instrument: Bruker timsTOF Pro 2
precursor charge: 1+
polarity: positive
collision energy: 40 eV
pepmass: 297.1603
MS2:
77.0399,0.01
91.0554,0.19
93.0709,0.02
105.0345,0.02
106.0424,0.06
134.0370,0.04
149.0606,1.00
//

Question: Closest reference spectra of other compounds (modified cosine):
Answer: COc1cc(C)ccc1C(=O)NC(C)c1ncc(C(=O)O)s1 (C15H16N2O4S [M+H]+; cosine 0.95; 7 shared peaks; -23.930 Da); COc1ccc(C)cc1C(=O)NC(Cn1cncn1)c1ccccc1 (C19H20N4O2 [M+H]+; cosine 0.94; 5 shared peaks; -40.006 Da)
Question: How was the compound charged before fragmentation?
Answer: [M+H]+
Question: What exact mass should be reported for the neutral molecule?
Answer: 296.1525
Question: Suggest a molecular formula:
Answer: C18H20N2O2
Question: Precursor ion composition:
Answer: C18H21N2O2+
Question: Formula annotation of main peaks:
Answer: 149.0606 C9H9O2+, 106.0424 C7H6O+, 91.0554 C7H7+
Question: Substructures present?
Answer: amide, methoxy, benzene ring, pyridine
Question: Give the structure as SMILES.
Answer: c1cc(OC)c(C(=O)N(Cc2ccccn2)C2CC2)cc1C
